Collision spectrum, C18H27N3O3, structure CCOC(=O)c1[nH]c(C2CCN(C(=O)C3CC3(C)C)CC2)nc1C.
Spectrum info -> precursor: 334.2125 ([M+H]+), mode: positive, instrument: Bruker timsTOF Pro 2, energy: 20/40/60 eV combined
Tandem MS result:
BIG PEAKS, > 30 %	192.114, 238.155, 288.171, 334.213
MID-SIZE PEAKS, 5–30 %	97.065, 164.083, 175.088, 190.098
